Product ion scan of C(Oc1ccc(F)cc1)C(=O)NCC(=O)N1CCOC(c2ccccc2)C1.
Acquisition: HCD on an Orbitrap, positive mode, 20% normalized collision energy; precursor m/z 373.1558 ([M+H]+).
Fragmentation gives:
- s > 30 %: 164.107 [C10H14NO+]
- m 5–30 %: 182.061 [C9H9FNO2+]	210.056 [C10H9FNO3+]	355.144 [C20H20FN2O3+]	373.155 [C20H22FN2O4+]
- w ≤ 5 %: 146.096 [C10H12N+]
